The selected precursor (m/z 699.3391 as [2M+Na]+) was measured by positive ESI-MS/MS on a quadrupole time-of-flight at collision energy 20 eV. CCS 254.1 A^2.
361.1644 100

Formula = C19H22N4O2
